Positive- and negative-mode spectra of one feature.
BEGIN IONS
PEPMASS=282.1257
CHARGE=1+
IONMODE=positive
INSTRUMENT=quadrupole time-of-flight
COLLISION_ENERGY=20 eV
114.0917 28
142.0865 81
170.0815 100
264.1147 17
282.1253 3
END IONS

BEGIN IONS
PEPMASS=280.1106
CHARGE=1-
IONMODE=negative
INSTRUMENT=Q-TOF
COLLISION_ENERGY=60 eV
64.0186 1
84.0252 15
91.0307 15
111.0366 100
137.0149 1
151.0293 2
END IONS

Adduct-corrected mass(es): 281.1184 from 282.1257 as [M+H]+, 281.1179 from 280.1106 as [M-H]-.
State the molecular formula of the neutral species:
C13H16FN3O3
Formula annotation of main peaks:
from the [M-H]- precursor, 111.0366 C5H4FN2-, 91.0307 C5H3N2-
Proposed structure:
c1cc(F)cnc1NC(=O)CN1CCCCC(O)C1=O
